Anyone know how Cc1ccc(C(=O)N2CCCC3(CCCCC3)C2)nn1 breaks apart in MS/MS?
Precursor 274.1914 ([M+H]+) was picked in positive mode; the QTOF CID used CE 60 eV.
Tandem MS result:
[
65.0387 | 0.57 <C5H5+>
66.0340 | 0.23 <C4H4N+>
67.0544 | 0.63 <C5H7+>
77.0386 | 0.33 <C6H5+>
79.0543 | 0.56 <C6H7+>
81.0698 | 0.74 <C6H9+>
91.0548 | 0.24 <C7H7+>
93.0453 | 1.00 <C5H5N2+>
93.0705 | 0.20 <C7H9+>
95.0604 | 0.25 <C5H7N2+>
95.0861 | 0.76 <C7H11+>
121.0400 | 0.43 <C6H5N2O+>
]
CCS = 166.9
